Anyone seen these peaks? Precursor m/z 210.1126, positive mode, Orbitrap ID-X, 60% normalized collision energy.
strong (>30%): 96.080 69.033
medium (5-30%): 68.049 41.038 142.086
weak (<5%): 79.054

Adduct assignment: [M+H]+
What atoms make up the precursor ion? C11H16NO3+
Which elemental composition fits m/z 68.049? C4H6N+
Composition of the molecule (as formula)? C11H15NO3
Molecular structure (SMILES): O=C(O)C1C2CCC(C2)N1C(=O)C1CC1
